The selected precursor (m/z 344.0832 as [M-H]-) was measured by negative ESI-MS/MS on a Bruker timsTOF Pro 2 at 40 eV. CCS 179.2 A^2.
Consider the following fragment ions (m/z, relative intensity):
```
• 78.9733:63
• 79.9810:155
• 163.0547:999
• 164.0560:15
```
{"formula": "C14H20ClN3O3S", "smiles": "C1CCN(C(=O)NCCc2cccc(Cl)c2)CC1S(N)(=O)=O"}
